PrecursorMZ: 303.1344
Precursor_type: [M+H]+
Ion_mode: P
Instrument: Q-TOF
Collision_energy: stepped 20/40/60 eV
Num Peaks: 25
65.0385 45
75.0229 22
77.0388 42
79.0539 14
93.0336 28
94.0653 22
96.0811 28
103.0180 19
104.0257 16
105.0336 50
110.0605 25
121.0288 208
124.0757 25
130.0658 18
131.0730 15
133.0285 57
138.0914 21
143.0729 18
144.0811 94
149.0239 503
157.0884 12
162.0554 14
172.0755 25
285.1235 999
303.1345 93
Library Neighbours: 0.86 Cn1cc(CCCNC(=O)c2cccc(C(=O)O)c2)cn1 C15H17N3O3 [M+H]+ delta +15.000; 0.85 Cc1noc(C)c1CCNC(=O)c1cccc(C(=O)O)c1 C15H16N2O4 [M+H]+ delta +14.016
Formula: C16H18N2O4
Fragments: 285.1235 C16H17N2O3+; 149.0239 C8H5O3+; 121.0288 C7H5O2+
Neutral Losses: H2O (water) to 285.1235
Diagnostic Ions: 105.0336 = benzoyl, 77.0388 = phenyl
Smiles: Cc1noc(C)c1CCCNC(=O)c1cccc(C(=O)O)c1
